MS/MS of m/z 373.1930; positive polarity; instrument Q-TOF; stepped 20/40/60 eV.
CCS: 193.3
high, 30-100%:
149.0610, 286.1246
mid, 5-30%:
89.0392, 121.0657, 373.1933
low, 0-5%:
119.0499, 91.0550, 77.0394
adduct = [M+H]+
formula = C21H25FN2O3
smiles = COCc1cccc(C(=O)NCC(c2ccc(F)cc2)N2CCOCC2)c1
name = N-[2-(4-fluorophenyl)-2-(morpholin-4-yl)ethyl]-3-(methoxymethyl)benzamide
